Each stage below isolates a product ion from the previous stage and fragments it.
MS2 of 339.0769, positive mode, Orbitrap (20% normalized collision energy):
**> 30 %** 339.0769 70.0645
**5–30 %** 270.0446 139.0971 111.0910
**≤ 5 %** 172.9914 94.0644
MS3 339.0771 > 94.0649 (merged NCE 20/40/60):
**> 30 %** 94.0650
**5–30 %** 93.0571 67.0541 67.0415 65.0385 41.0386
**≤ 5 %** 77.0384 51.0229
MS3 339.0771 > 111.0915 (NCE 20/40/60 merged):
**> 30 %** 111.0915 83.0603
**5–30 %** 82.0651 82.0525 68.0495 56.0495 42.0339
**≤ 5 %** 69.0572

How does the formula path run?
C15H17Cl2N4O+ -(C9H9Cl2N3O)-> C6H8N+
{"adduct": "[M+H]+", "formula": "C15H16Cl2N4O", "smiles": "C1CC(n2ccnn2)CN1C(=O)CCc1ccc(Cl)c(Cl)c1"}
